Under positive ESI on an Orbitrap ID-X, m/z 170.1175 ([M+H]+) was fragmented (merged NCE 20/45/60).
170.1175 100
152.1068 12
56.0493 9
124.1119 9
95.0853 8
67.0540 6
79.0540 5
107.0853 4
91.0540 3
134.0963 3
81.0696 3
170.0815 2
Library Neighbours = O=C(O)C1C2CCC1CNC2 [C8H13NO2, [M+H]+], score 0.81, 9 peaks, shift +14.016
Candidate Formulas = C9H15NO2 (-0.3 ppm)
Formula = C9H15NO2
Precursor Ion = C9H16NO2+
Fragments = 152.1068 C9H14NO+; 124.1119 C8H14N+; 95.0853 C7H11+; 67.0540 C5H7+; 56.0493 C3H6N+
Neutral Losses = H2O (water) to 152.1068, CH2O2 (formic acid (or H2O + CO)) to 124.1119
Smiles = O=C(O)C1C2CCCC1CNC2
